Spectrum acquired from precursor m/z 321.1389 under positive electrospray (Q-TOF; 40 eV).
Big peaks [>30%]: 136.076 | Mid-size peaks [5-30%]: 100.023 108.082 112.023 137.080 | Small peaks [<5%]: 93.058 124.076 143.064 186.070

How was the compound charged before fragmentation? [M+H]+
Write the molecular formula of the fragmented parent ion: C15H21N4O2S+
Which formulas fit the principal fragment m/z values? 143.064 C6H11N2S+, 136.076 C8H10NO+, 112.023 C5H6NS+, 108.082 C7H10N+, 100.023 C4H6NS+
How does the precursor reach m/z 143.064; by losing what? C9H10N2O2
Which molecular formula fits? C15H20N4O2S
IHD? 8
Which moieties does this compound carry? urea; pyridine; thiazole
Compound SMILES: Cc1cc(C)c(CNC(=O)N(C)Cc2cnc(C)s2)c(=O)[nH]1
